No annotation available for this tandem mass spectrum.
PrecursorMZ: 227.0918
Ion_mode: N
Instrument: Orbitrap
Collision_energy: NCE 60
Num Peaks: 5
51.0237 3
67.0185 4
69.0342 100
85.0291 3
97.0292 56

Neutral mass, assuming [M-H]-: 227.0918 + 1.0073 = 228.0991 Da.
Exam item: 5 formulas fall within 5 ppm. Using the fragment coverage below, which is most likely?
C6H17ClN4O3 +0.7 ppm, 0%
C9H18F2O2S -2.1 ppm, 62%
C12H17FOS +2.9 ppm, 64%
C11H16O5 -3.1 ppm, 100%
C7H12F4N4 -3.2 ppm, 2%
Assigning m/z 97.0292 as C5H5O2- works for C11H16O5; the same peak has no subformula in C12H17FOS.
C11H16O5 accounts for the largest share of fragment intensity and is selected (-3.1 ppm, RDBE 4).
Fragments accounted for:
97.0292 C5H5O2-, loss of C6H10O3
85.0291 C4H5O2-, loss of C7H10O3
69.0342 C4H5O-, loss of C7H10O4
67.0185 C4H3O-, loss of C7H12O4
The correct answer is Aspertamarinoic acid, C11H16O5, SMILES CCCCC(O)C1OC(=O)C(C)=C1C(=O)O.
Note: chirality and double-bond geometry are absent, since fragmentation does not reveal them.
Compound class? Furanones
